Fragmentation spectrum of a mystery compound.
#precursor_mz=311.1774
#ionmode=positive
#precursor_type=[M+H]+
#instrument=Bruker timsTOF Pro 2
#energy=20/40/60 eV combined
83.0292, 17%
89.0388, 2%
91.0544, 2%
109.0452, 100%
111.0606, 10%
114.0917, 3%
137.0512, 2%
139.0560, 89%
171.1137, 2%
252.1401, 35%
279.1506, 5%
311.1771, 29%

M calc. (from [M+H]+): 311.1774 - 1.0073 = 310.1701 Da
10 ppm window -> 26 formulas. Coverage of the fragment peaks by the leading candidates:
C16H23FN2O3 +2.7 ppm, 100%
C14H20F2N6 -5.2 ppm, 50%
C10H24FN6O2P +6.1 ppm, 27%
C9H20F2N8O2 +7.7 ppm, 27%
C16H23FN2O3 accounts for m/z 252.1401 as C14H19FNO2+, something the runner-up C14H20F2N6 cannot do.
In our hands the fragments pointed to C16H23FN2O3: +2.7 ppm, RDBE 6.
Peak-by-peak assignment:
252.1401 C14H19FNO2+, loss of C2H5NO
139.0560 C8H8FO+, loss of C8H16N2O2
111.0606 C7H8F+, loss of C9H16N2O3
109.0452 C7H6F+, loss of C9H18N2O3; fluorobenzyl
83.0292 C5H4F+, loss of C11H20N2O3
Portions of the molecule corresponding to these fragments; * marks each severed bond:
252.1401 *C1(COC)CCCN1Cc1cc(F)ccc1OC
139.0560 *Cc1cc(F)ccc1OC
111.0606 *Cc1cc(F)ccc1*
109.0452 *Cc1cc(F)ccc1*
The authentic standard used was 1-[(5-fluoro-2-methoxyphenyl)methyl]-2-(methoxymethyl)-N-methylpyrrolidine-2-carboxamide, C16H23FN2O3, SMILES CNC(=O)C1(COC)CCCN1Cc1cc(F)ccc1OC.
